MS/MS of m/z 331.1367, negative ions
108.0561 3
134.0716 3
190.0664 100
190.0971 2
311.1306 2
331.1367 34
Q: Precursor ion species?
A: [M-H]-
Q: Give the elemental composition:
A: C17H18F2N4O
Q: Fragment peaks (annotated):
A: 134.0716 C7H8N3-
Q: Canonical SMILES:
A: Cc1ccc(N2CCCC(C(=O)Nc3ccc(F)cc3F)C2)nn1
Q: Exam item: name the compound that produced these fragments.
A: N-(2,4-difluorophenyl)-1-(6-methylpyridazin-3-yl)piperidine-3-carboxamide
Q: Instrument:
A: Orbitrap ID-X
Q: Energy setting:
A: 20% (normalized)
